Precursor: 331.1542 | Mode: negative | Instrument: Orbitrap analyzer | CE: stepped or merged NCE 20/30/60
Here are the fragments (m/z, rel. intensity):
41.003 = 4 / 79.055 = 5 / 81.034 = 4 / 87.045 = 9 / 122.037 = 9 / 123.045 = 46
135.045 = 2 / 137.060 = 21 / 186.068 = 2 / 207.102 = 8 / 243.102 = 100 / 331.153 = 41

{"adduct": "[M-H]-", "neutral_mass": "332.1624", "formula": "C19H24O5", "precursor_ion": "C19H23O5-", "fragments": "243.102 C15H15O3-, 137.060 C8H9O2-, 123.045 C7H7O2-, 122.037 C7H6O2-, 87.045 C4H7O2-", "class": "Diphenylethers", "smiles": "c1(O)cc(C)cc(Oc2cc(C)c(CC(O)C(C)(C)O)c(O)c2)c1"}
